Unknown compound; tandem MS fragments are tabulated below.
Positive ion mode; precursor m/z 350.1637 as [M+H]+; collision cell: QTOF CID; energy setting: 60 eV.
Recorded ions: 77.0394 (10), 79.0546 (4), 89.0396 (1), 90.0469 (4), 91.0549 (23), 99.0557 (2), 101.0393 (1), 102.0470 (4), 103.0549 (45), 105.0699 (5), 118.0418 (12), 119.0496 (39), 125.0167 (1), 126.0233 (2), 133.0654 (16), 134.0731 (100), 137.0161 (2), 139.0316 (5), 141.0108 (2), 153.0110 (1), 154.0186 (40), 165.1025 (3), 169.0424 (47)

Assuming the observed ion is [M+H]+, M is 350.1637 - 1.0073 = 349.1564 Da.
formula_candidates=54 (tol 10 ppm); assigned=C18H24ClN3O2; error=+2.1 ppm; rdbe=8
My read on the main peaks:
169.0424 C9H10ClO+, loss of C9H15N3O
133.0654 C9H9O+, loss of C9H16ClN3O
119.0496 C8H7O+, loss of C10H18ClN3O
103.0549 C8H7+, loss of C10H18ClN3O2
91.0549 C7H7+, loss of C11H18ClN3O2; benzyl/tropylium
Fragment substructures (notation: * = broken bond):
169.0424 *C(C)c1ccc(OC)c(Cl)c1
133.0654 *c1cc(C(*)C)ccc1OC
Hence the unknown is COc1ccc(C(C)NC2CCC(Cc3nnc(C)o3)C2)cc1Cl, corresponding to C18H24ClN3O2.
